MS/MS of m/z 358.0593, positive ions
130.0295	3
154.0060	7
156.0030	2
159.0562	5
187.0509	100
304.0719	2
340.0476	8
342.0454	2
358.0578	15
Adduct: [M+H]+
Candidate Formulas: C17H12ClN3O4 (+1.1 ppm), C18H15NO3S2 (+7.5 ppm), C13H7F4N5O3 (+9.9 ppm); 130 CHNOPSFCl formulas within 10 ppm
Formula: C17H12ClN3O4
Fragments: 340.0476 C17H11ClN3O3+; 187.0509 C10H7N2O2+; 154.0060 C7H5ClNO+
Groups: carboxylic acid; amide; benzene ring; aryl chloride
Smiles: O=C(O)c1ccc(Cl)c(NC(=O)c2nn(C)c(=O)c3ccccc23)c1
Name: 4-chloro-3-(3-methyl-4-oxo-3,4-dihydrophthalazine-1-amido)benzoic acid
Instrument: Bruker timsTOF Pro 2
Collision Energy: 20 eV
Ccs: 185.0
